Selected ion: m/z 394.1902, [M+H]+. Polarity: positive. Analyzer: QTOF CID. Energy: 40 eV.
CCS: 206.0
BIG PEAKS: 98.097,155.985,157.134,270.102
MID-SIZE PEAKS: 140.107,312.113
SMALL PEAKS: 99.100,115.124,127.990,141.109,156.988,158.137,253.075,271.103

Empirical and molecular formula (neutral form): C20H28ClN3O3. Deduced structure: CC(=O)N1CCC(CNC(=O)c2cnc(OC3CCCCC3)c(Cl)c2)CC1.
